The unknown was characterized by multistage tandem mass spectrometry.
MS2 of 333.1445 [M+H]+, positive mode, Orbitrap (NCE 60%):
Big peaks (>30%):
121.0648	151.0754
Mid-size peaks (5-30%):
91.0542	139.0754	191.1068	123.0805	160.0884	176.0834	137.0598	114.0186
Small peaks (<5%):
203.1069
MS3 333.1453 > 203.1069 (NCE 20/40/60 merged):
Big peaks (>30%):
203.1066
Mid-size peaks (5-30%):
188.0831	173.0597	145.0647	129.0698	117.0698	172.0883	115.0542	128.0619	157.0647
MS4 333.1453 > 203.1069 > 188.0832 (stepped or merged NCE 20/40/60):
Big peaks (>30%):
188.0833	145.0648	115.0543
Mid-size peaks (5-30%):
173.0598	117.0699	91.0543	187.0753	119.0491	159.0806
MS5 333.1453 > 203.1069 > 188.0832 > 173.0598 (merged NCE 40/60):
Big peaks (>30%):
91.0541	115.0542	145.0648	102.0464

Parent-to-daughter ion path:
C17H21N2O5+ -(C4H6N2O3)-> C13H15O2+ -(CH3)-> C12H12O2+ -(CH3)-> C11H9O2+
{"formula": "C17H20N2O5", "smiles": "COc1ccc(OC)c(C2CCCN2Cc2nc(C(=O)O)co2)c1"}
